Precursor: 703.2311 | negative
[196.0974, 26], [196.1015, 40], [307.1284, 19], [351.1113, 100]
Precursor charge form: [2M-H]-
Top-ranked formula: C17H21ClN2O4
Can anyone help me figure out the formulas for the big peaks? 351.1113 C17H20ClN2O4-, 196.0974 C10H14NO3-
Deduced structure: O=C(CCNC(=O)c1ccc(Cl)cc1)NC1(C(=O)O)CCCCC1
Instrument: Bruker timsTOF Pro 2
CE: 40 eV
Collision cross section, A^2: 254.4
